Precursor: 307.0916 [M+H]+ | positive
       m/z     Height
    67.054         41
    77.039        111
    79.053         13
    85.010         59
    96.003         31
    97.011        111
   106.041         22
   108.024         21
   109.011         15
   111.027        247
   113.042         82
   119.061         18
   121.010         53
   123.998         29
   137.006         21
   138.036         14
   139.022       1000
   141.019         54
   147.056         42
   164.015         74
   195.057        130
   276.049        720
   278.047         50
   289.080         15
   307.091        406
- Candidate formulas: C13H9F3N6 (+0.8 ppm), C15H15FN2O2S (+1.6 ppm), C9H15ClF4N4O (-8.9 ppm); 60 CHNOPSFCl formulas within 10 ppm
- Molecular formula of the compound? C15H15FN2O2S
- Fragment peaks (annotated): 276.049 C14H11FNO2S+; 195.057 C9H8FN2O2+; 111.027 C6H7S+
- Output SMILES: CCc1ccsc1C(=O)Nc1ccc(F)c(C(=O)NC)c1
- Instrument: Bruker timsTOF Pro 2
- Which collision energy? 20/40/60 eV combined
- CCS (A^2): 173.4
